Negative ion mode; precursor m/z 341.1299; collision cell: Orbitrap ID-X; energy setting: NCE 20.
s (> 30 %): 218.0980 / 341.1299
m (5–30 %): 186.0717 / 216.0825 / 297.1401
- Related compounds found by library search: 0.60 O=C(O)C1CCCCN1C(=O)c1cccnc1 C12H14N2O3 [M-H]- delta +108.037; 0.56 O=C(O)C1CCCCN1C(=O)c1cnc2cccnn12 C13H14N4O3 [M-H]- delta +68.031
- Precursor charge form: [M-H]-
- Which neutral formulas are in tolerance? C14H19F5N2O2 (+1.5 ppm), C14H28ClFN2S2 (+1.5 ppm), C19H19FN2O3 (-2.3 ppm), C12H24FN2O6P (+4.6 ppm); 35 CHNOPSFCl formulas within 5 ppm
- Which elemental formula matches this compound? C19H19FN2O3
- Which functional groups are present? carboxylic acid; amide; benzene ring; pyridine; piperidine; aryl fluoride
- Deduced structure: O=C(O)c1cccc(C(=O)N2CCCCC2Cc2ccc(F)cc2)n1
